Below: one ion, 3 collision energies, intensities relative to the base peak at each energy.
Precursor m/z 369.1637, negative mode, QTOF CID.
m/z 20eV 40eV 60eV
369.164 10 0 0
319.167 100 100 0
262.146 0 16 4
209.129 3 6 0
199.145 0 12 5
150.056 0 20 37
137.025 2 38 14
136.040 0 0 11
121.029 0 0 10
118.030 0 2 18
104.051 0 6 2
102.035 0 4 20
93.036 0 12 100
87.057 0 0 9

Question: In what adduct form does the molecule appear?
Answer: [M-H]-
Question: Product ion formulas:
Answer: 319.167 C17H23N2O4-, 199.145 C10H19N2O2-, 150.056 C8H8NO2-, 136.040 C7H6NO2-, 121.029 C7H5O2-, 118.030 C7H4NO-, 102.035 C7H4N-
Question: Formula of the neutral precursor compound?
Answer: C18H24F2N2O4
Question: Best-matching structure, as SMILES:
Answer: O=C(CNC(=O)c1ccccc1OC(F)F)NCC1(O)CCCCCC1
Question: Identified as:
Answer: 2-{[2-(difluoromethoxy)phenyl]formamido}-N-[(1-hydroxycycloheptyl)methyl]acetamide
